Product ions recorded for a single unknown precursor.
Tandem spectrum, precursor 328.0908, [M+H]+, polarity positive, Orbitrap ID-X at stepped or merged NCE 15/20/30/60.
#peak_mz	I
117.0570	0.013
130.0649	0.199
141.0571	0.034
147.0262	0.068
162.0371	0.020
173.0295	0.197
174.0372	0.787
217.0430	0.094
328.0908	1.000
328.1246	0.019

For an [M+H]+ ion, the uncharged species has mass 328.0908 - 1.0073 = 327.0835 Da.
Neutral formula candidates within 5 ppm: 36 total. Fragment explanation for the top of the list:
C7H18ClF3N5O2P -1.1 ppm, 97%
C14H12F3N3O3 +1.4 ppm, 100%
C20H13N3S +1.5 ppm, 93%
C17H14FN3OS -1.9 ppm, 100%
C12H17N5O2S2 +3.5 ppm, 100%
C14H12F3N3O3 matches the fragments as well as C17H14FN3OS; still, the formula is C17H14FN3OS (-1.9 ppm, RDBE 12).
Interpretation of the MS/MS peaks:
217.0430 C11H9N2OS+, loss of C6H6FN
174.0372 C10H8NS+, loss of C7H7FN2O
173.0295 C10H7NS+, loss of C7H8FN2O
Pieces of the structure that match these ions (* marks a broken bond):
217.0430 *C(=O)NCc1cccnc1-c1cccs1
174.0372 *Cc1cccnc1-c1cccs1
173.0295 *Cc1cccnc1-c1cccs1
Output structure O=C(NCc1cccnc1-c1cccs1)Nc1ccccc1F, formula C17H14FN3OS.
